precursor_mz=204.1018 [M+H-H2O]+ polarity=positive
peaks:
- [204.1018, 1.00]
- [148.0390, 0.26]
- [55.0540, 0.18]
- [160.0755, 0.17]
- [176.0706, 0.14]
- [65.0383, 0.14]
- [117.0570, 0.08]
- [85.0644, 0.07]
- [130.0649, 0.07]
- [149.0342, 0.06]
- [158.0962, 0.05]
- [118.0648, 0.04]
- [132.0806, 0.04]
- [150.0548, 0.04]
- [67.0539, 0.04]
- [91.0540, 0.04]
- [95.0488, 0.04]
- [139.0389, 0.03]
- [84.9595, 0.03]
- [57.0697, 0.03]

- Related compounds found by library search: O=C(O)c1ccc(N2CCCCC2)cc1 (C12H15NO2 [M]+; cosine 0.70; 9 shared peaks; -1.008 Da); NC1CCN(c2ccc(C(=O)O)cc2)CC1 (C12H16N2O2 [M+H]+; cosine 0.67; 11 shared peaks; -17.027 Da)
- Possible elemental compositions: C12H15NO3 (-0.5 ppm), C10H17F2NS (+0.5 ppm), C7H16ClN5O (+3.4 ppm), C6H16N5O2P (+4.2 ppm)
- Determine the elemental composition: C12H15NO3
- Can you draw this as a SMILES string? O=C(O)c1ccc(N2CCC(O)CC2)cc1
- Instrument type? Orbitrap ID-X
- Energy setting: NCE 20/45/60 merged
